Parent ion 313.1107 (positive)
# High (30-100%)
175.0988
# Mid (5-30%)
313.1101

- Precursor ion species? [M+H]+
- Formulas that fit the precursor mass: C16H13FN4O2 (+3.7 ppm), C11H19F2N2O4P (-5.2 ppm), C13H17FN4O2S (-7.1 ppm), C19H12N4O (+7.4 ppm); 51 CHNOPSFCl formulas within 10 ppm
- Empirical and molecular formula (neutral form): C16H13FN4O2
- Can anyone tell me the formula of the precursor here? C16H14FN4O2+
- Please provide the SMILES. Cn1cnc(-c2ccc(NC(=O)c3ccc(F)cc3O)cc2)n1
- Which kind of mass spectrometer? Bruker timsTOF Pro 2
- CE: 20 eV
